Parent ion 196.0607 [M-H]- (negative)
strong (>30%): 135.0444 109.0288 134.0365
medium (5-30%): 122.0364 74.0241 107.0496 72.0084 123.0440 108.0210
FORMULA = C9H11NO4
DIAGNOSTIC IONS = 74.0241 = glycinate
SMILES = NC(Cc1ccc(O)c(O)c1)C(=O)O
NAME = Dl-dopa
INSTRUMENT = Orbitrap ID-X
COLLISION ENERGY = 60% (normalized)
